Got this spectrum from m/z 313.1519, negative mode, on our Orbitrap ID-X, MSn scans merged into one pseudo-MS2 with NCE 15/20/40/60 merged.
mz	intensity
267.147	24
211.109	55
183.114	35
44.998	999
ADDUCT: [M+HCOO]-
NEUTRAL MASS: 268.1535
CANDIDATE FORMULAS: C12H20N4O3 (+0.6 ppm), C10H22F2N4S (+1.4 ppm), C9H21FN4O4 (-3.7 ppm), C7H21ClN8O (+3.8 ppm)
FORMULA: C12H20N4O3
RDBE: 5
SMILES: Cn1cnn(CC(=O)NCC2(O)CCCCC2)c1=O
